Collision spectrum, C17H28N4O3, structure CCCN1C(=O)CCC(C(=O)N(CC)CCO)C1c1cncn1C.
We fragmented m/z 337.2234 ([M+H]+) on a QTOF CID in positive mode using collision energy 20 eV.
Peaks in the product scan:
strong (>30%): 248.1401 [C13H18N3O2+] 337.2240 [C17H29N4O3+]
medium (5-30%): 163.0873 [C9H11N2O+] 189.0670 [C10H9N2O2+] 222.1608 [C12H20N3O+]
weak (<5%): 278.1497 [C14H20N3O3+]
Collision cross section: 180.9
